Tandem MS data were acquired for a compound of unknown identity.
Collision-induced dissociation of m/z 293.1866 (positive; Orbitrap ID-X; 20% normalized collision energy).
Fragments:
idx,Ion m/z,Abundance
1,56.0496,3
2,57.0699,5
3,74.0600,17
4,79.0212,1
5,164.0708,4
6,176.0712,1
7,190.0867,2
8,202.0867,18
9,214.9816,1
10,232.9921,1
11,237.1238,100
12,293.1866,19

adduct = [M+H]+
formula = C16H24N2O3
smiles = CC(C)(C)NCC(O)COc1cccc2c1CCC(=O)N2
name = Carteolol
